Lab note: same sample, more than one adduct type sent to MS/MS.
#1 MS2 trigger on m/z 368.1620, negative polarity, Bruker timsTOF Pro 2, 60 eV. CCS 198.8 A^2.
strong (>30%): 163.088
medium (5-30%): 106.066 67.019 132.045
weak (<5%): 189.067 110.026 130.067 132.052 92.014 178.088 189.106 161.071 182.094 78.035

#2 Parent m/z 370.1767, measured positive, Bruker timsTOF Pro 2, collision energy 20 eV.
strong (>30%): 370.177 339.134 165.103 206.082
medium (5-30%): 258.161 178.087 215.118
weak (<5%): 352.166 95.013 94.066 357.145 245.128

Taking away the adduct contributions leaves 369.1693 from 368.1620 as [M-H]-, 369.1694 from 370.1767 as [M+H]+.
formula: C20H23N3O4
fragments: from the [M-H]- precursor, 189.067 C10H9N2O2-, 163.088 C9H11N2O-, 132.045 C8H6NO-, 106.066 C7H8N-, 67.019 C4H3O-
smiles: CNC(=O)c1ccc(C)c(NC(=O)C2CCN(C(=O)c3ccoc3)CC2)c1
